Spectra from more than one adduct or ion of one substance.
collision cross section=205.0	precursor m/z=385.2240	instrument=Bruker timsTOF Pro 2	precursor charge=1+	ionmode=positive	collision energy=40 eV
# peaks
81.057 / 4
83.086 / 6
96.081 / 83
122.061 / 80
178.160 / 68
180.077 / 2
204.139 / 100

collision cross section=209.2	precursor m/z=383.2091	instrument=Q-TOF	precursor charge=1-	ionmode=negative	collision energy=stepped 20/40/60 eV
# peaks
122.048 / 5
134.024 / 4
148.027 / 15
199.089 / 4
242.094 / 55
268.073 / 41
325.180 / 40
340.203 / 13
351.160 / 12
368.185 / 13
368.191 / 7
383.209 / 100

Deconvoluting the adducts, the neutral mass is 384.2167 from 385.2240 as [M+H]+, 384.2164 from 383.2091 as [M-H]-.
Question: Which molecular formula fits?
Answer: C21H28N4O3
Question: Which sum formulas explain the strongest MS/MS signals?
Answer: from the [M+H]+ precursor, 204.139 C13H18NO+; 178.160 C12H20N+; 122.061 C7H8NO+; 96.081 C6H10N+; 83.086 C6H11+
Question: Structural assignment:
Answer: COc1ccc(NC(=O)c2cc(C)n(C3CCCCC3)c2C)cc1NC(N)=O
